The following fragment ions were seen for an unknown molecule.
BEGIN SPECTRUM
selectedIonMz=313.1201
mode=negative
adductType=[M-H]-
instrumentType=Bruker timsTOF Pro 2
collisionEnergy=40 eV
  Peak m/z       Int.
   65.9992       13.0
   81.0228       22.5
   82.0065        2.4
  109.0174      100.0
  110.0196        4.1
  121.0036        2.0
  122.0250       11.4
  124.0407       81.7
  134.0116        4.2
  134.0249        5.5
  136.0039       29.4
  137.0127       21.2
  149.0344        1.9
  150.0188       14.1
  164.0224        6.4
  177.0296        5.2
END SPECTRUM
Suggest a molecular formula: C17H18N2O4. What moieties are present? amide; methoxy; benzene ring; pyridine. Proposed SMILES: COc1cccc(C2CC2NC(=O)c2c[nH]c(=O)cc2OC)c1.
